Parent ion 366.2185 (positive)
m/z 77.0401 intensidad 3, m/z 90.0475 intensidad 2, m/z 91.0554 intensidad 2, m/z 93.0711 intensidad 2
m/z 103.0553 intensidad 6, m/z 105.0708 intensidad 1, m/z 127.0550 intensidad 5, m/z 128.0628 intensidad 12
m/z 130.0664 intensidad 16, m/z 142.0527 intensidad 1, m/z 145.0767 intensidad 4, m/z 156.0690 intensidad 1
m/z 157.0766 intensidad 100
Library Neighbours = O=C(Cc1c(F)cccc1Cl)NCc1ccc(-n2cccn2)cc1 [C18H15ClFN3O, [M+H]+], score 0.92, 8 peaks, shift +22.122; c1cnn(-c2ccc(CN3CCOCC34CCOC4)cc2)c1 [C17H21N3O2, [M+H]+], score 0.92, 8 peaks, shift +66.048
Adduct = [M+H]+
Neutral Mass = 365.2103
Candidate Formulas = C17H30F3N3S (-0.1 ppm), C22H27N3O2 (+2.5 ppm), C16H29F2N3O4 (-3.8 ppm), C19H31ClF3N (+4.1 ppm), C18H23N9 (+9.8 ppm); 34 CHNOPSFCl formulas within 10 ppm
Formula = C22H27N3O2
Precursor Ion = C22H28N3O2+
Fragments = 157.0766 C10H9N2+, 145.0767 C9H9N2+, 130.0664 C9H8N+
Name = 2-(3-hydroxyadamantan-1-yl)-N-{[4-(1H-pyrazol-1-yl)phenyl]methyl}acetamide
Smiles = O=C(CC12CC3CC(CC(O)(C3)C1)C2)NCc1ccc(-n2cccn2)cc1
Instrument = Bruker timsTOF Pro 2
Collision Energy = 60 eV
Ccs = 180.8
